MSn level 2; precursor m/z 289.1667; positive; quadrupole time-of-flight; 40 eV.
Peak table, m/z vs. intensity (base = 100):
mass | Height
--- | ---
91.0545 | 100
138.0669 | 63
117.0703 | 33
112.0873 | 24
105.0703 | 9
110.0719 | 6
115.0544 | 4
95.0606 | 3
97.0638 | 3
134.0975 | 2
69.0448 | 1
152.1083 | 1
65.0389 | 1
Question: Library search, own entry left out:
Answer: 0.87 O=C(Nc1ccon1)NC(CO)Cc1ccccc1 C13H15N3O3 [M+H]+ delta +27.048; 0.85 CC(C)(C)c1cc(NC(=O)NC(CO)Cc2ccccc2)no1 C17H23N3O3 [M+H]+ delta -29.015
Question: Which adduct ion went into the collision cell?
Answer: [M+H]+
Question: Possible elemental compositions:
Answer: C15H20N4O2 (+2.8 ppm), C10H21ClN8 (+5.7 ppm), C14H24O6 (+7.4 ppm), C8H17FN10O (+8.1 ppm), C12H24N4O2S (-8.9 ppm); 16 CHNOPSFCl formulas within 10 ppm
Question: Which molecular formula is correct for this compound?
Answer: C15H20N4O2
Question: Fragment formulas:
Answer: 138.0669 C6H8N3O+, 117.0703 C9H9+, 112.0873 C5H10N3+, 105.0703 C8H9+, 91.0545 C7H7+
Question: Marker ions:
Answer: 91.0545 = benzyl/tropylium
Question: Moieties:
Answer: alcohol, urea, benzene ring, pyrazole
Question: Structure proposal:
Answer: Cc1cc(NC(=O)NC(CO)Cc2ccccc2)nn1C
